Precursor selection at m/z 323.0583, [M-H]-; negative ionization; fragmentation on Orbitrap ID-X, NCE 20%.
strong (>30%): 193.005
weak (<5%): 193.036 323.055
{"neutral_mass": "324.0657", "candidate_formulas": "C14H11F3N4S (-0.2 ppm), C12H8N10S (+0.5 ppm), C11H10ClFN8O (+1.7 ppm), C15H13FO7 (+3.2 ppm), C19H16OS2 (+4.1 ppm); 49 CHNOPSFCl formulas within 5 ppm", "formula": "C14H11F3N4S", "fragments": "193.005 C6H4F3N2S-", "smiles": "C(F)(F)(F)c1cc(C)nc(SCc2nc3ccccc3[nH]2)n1"}
